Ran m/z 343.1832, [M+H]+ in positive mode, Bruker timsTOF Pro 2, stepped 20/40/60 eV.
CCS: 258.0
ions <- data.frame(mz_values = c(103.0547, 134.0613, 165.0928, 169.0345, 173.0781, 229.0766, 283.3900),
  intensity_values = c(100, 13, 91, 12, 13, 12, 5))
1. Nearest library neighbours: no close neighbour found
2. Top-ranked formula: C17H24F2N2O3
3. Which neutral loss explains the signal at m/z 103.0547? C9H18F2N2O3
4. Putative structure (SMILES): COc1ccc(C(C)NC(=O)N2CCC(F)(F)CC2C)c(OC)c1
